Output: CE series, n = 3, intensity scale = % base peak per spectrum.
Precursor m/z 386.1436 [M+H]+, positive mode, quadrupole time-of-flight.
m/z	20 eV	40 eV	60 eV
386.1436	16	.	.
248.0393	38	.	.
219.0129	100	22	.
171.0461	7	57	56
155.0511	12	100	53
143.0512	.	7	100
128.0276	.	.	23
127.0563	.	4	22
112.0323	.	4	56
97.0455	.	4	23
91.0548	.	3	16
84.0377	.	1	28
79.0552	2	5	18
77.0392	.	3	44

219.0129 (C8H8FO4S+) rules the low-energy spectrum, and 143.0512 (C7H8FO2+) rules the high-energy one.
fragments	248.0393 C9H11FNO4S+, 219.0129 C8H8FO4S+, 155.0511 C8H8FO2+, 143.0512 C7H8FO2+, 127.0563 C7H8FO+, 112.0323 C6H5FO+, 97.0455 C6H6F+, 91.0548 C7H7+
formula	C18H24FNO5S
smiles	COc1cc(F)c(S(=O)(=O)N2CC3(CCOCC3)C2C2CC2)cc1OC
name	1-cyclopropyl-2-(2-fluoro-4,5-dimethoxybenzenesulfonyl)-7-oxa-2-azaspiro[3.5]nonane
